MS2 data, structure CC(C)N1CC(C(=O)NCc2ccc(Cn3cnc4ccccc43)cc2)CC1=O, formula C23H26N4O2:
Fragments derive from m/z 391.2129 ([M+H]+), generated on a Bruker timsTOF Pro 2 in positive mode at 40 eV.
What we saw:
72.0807[0.31]
105.0700[0.11]
119.0604[0.12]
120.0810[1.00]
174.0918[0.28]
202.0867[0.23]
221.1075[0.11]
273.1596[0.12]
